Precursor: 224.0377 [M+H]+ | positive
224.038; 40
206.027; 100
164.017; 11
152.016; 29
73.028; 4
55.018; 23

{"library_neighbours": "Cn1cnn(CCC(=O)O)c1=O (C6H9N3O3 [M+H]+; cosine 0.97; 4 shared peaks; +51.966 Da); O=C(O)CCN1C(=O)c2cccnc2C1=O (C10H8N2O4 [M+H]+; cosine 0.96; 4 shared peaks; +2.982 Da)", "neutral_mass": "223.0303", "formula": "C10H9NO3S", "neutral_losses": "H2O (water) to 206.027", "smiles": "O=C(O)CCn1sc2ccccc2c1=O", "instrument": "Orbitrap ID-X", "collision_energy": "NCE 15"}
